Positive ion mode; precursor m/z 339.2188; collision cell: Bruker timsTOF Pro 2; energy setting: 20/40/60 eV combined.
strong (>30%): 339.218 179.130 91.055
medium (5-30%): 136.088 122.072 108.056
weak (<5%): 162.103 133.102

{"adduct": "[M+H]+", "formula": "C20H26N4O", "diagnostic_ions": "91.055 = benzyl/tropylium", "groups": "amide; benzene ring", "smiles": "CCCC(C(=O)N1CCCN(c2cccnn2)CC1)c1ccccc1"}
